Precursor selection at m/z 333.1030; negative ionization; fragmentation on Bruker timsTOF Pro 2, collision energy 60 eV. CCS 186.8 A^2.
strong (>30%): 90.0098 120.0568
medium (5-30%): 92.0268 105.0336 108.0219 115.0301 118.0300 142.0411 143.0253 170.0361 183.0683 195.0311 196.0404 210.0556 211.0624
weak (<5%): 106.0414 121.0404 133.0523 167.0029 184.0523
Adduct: [M-H]-
Neutral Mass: 334.1100
Precursor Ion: C15H17N4O3S-
Formula: C15H18N4O3S
Groups: nitrile, sulfonamide, benzene ring, pyrazole
Smiles: Cc1c(C#N)c(NS(=O)(=O)c2ccc(OC(C)C)cc2)nn1C
Name: N-(4-cyano-1,5-dimethyl-1H-pyrazol-3-yl)-4-(propan-2-yloxy)benzene-1-sulfonamide
